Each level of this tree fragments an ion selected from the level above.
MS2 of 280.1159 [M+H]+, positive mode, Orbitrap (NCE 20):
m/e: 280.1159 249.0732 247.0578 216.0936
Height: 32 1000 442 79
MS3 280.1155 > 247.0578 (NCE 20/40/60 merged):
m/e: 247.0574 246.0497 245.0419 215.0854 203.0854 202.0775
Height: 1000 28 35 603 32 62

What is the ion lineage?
C18H18NS+ -(CH7N)-> C17H11S+
{"formula": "C18H17NS", "smiles": "CNCc1ccccc1Sc1cccc2ccccc12", "name": "IFN alpha-IFNAR-IN-1"}
